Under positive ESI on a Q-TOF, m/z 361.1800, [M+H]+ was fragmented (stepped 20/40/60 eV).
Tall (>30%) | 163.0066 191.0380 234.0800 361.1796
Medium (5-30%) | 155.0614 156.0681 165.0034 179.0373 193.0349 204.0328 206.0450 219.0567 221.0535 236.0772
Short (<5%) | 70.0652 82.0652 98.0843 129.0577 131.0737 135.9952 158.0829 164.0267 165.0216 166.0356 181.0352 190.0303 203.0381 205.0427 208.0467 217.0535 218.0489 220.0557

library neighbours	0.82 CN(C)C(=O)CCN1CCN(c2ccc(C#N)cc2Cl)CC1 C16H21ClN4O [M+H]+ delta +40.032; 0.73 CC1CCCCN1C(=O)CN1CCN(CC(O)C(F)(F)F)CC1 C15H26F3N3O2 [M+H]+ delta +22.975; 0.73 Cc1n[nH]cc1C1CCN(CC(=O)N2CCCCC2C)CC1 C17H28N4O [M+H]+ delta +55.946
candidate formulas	C12H24F4N6S (+2.2 ppm), C19H25ClN4O (+2.9 ppm), C20H28N2S2 (+9.3 ppm); 67 CHNOPSFCl formulas within 10 ppm
formula	C19H25ClN4O
smiles	N#Cc1c(Cl)cccc1N1CCN(CC(=O)N2CCCCCC2)CC1
